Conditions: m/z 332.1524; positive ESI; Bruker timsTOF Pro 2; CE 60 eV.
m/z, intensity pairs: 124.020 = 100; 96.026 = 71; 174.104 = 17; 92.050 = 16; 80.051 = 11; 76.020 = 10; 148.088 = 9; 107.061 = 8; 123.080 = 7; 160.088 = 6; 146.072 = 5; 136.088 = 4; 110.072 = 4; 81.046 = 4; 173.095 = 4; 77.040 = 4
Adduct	[M+H]+
Formula	C16H18FN5O2
Name	N-{[(2R,5S)-5-(3-cyclopropyl-1H-1,2,4-triazol-5-yl)oxolan-2-yl]methyl}-3-fluoropyridine-4-carboxamide
Smiles	O=C(NCC1CCC(c2nc(C3CC3)n[nH]2)O1)c1ccncc1F
